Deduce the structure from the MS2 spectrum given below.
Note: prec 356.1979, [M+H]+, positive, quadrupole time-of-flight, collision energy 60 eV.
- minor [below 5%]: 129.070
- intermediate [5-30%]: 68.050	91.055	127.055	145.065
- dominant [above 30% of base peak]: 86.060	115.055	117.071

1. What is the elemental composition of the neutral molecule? C20H25N3O3
2. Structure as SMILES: Cc1noc(C2CC(O)CN2C(=O)CC=Cc2ccc(C(C)C)cc2)n1
